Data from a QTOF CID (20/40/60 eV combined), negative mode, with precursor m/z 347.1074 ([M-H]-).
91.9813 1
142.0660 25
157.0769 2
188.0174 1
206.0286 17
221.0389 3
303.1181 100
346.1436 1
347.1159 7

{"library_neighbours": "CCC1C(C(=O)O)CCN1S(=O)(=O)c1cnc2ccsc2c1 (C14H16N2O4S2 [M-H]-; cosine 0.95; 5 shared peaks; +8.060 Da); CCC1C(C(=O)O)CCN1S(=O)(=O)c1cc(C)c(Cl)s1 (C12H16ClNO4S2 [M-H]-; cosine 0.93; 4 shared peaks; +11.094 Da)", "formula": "C17H20N2O4S", "precursor_ion": "C17H19N2O4S-", "fragments": "303.1181 C16H19N2O2S-; 221.0389 C10H9N2O2S-; 206.0286 C10H8NO2S-; 142.0660 C10H8N-", "neutral_losses": "CO2 (carbon dioxide) to 303.1181", "smiles": "CCC1C(C(=O)O)CCN1S(=O)(=O)c1c(C)ccc2ncccc12"}
